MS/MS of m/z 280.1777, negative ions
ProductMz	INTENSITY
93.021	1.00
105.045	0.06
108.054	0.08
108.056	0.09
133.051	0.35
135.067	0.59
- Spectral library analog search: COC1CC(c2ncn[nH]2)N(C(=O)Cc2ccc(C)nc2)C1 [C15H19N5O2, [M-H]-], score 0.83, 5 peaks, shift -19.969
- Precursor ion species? [M-H]-
- Formula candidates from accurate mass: C13H23N5O2 (-0.7 ppm), C11H28N3O3P (-6.6 ppm), C12H28ClN3O2 (-7.2 ppm); 8 CHNOPSFCl formulas within 10 ppm
- Which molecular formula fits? C13H23N5O2
- Formula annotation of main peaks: 135.067 C6H7N4-; 133.051 C6H5N4-; 108.056 C5H6N3-; 105.045 C6H5N2-; 93.021 C3HN4-
- Structural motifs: amide, methoxy, tertiary amine, pyrrolidine
- Name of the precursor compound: N-ethyl-3-[(2S,4R)-4-methoxy-2-(1H-1,2,4-triazol-5-yl)pyrrolidin-1-yl]-N-methylpropanamide
- Structure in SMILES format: C1(c2ncn[nH]2)CC(OC)CN1CCC(=O)N(C)CC
- Instrument: Bruker timsTOF Pro 2
- CE: 60 eV
- CCS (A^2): 167.4
